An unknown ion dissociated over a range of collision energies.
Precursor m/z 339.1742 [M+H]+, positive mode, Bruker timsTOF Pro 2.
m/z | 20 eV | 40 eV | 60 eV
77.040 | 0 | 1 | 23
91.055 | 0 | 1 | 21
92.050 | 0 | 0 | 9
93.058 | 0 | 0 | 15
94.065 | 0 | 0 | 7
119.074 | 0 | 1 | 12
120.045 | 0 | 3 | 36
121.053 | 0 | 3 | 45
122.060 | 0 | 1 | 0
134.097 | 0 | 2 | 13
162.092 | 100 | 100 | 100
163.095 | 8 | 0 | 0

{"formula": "C17H26N2O3S", "smiles": "Cc1cc(C(=O)NC2CCCCC2S(C)(=O)=O)c(C)n1C1CC1"}
